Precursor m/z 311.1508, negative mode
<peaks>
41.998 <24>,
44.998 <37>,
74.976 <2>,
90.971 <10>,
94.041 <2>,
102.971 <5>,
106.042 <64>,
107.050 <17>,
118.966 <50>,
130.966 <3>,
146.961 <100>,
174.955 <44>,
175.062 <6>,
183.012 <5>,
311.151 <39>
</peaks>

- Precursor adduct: [M-H]-
- Possible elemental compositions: C17H20N4O2 (-1.8 ppm), C14H26F2O3S (+3.2 ppm), C12H23F3N4S (-4.7 ppm), C11H26Cl2N6 (-4.9 ppm); 17 CHNOPSFCl formulas within 5 ppm
- What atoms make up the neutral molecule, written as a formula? C17H20N4O2
- Class-specific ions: 41.998 = cyanate
- Can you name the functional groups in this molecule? amide; benzene ring
- Can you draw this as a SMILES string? CCOc1ccc(CC(=O)NC2CN(c3cnccn3)C2)cc1
- Molecule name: 2-(4-ethoxyphenyl)-N-[1-(pyrazin-2-yl)azetidin-3-yl]acetamide
- Which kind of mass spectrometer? Orbitrap ID-X, MSn scans merged into one pseudo-MS2
- Collision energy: NCE 20/30/40/60 merged
